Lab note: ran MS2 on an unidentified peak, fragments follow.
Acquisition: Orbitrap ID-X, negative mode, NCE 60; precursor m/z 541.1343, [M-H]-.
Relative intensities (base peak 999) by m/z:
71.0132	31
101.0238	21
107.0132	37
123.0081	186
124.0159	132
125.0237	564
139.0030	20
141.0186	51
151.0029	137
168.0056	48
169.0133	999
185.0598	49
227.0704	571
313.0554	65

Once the [M-H]- adduct is accounted for, M = 541.1343 + 1.0073 = 542.1416 Da.
Candidate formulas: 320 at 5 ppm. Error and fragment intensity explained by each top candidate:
C22H27ClN4O10 0.0 ppm, 100%
C18H23ClF4N8O5 -0.1 ppm, 100%
C21H27N4O11P +0.3 ppm, 100%
C26H21F3N4O6 +0.5 ppm, 100%
C27H26O12 -1.6 ppm, 100%
Tied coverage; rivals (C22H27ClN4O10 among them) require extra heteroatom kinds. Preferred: C27H26O12, -1.6 ppm, RDBE 15.
Top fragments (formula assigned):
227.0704 C14H11O3-, loss of C13H14O9
169.0133 C7H5O5-, loss of C20H20O7; gallate
151.0029 C7H3O4-, loss of C20H22O8
125.0237 C6H5O3-, loss of C21H20O9
123.0081 C6H3O3-, loss of C21H22O9
So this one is Resveratrol 4'-(6-galloylglucoside), C27H26O12, with SMILES c1(O)c(O)cc(C(=O)OCC2OC(Oc3ccc(C=Cc4cc(O)cc(O)c4)cc3)C(O)C(O)C2O)cc1O.
Which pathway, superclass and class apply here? Shikimates and Phenylpropanoids; Stilbenoids; Monomeric stilbenes
Characteristic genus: Rheum
